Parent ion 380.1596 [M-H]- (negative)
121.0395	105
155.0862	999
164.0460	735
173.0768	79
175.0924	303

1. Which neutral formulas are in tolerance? C14H28FN5O2S2 (+0.1 ppm), C19H22F3N3O2 (+1.2 ppm), C15H29FN3O3PS (+4.6 ppm), C11H27ClF3N7S (-5.4 ppm), C17H30ClFNO3P (+8.6 ppm); 81 CHNOPSFCl formulas within 10 ppm
2. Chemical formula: C19H22F3N3O2
3. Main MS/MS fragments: 175.0924 C12H12F-, 164.0460 C7H6N3O2-, 155.0862 C12H11-
4. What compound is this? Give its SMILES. Cc1cc(C)c(CC(C(=O)Nc2cc(C(N)=O)n(C)c2)C(F)(F)F)c(C)c1
5. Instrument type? Bruker timsTOF Pro 2
6. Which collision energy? 40 eV
7. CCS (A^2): 192.1
